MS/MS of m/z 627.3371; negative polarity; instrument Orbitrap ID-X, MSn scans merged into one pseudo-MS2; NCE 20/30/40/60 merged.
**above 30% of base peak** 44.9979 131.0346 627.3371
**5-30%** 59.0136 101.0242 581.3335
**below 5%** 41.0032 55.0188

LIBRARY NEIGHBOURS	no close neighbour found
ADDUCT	[M+HCOO]-
FORMULA	C31H50O10
CLASS	Lipids and lipid-like molecules > Prenol lipids > Terpene glycosides
SMILES	C=CC1(C)C=C2CCC3C(C)(C)C(OC4OC(CO)C(O)C4O)CCC3(C)C2CC1OC1OC(C)C(O)C(O)C1O
